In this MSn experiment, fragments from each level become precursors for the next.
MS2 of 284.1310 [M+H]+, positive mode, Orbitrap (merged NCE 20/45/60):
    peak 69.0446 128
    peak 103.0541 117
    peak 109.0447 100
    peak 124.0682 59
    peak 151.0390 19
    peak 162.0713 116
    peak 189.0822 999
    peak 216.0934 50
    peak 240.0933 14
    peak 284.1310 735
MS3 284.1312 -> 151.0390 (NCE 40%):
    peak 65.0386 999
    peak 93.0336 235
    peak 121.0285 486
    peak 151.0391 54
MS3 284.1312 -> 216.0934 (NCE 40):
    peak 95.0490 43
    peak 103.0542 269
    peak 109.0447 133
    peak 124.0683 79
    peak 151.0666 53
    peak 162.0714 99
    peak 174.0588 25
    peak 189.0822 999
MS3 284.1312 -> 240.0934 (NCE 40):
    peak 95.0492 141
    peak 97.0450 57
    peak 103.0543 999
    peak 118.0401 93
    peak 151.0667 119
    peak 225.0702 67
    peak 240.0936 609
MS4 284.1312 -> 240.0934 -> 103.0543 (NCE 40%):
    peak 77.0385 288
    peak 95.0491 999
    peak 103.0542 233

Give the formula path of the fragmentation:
C15H15FN5+ -(C3H4N2)-> C12H11FN3+
C15H15FN5+ -(CH4N2)-> C14H11FN3+ -(C6H4FN3)-> C8H7+
Elemental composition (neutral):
C15H14FN5
Proposed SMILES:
CCc1cc(Nc2cc(-n3ccnc3)ncn2)ccc1F
